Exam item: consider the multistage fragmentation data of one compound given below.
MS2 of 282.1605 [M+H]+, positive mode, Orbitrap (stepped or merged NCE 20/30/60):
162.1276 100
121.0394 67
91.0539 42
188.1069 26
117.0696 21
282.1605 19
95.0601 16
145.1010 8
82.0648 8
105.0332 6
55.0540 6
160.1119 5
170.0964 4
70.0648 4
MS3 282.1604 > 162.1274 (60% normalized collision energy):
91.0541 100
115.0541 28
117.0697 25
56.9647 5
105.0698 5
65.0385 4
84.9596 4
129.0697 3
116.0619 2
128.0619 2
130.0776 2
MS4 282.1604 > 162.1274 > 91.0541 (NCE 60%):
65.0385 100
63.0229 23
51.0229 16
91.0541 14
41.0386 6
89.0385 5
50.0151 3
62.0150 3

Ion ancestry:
C17H20N3O+ -(C6H4N2O)-> C11H16N+ -(C4H9N)-> C7H7+
1. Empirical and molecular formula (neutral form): C17H19N3O
2. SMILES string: C1(c2ccccc2)CCCCN1C(=O)Nc1ccncc1
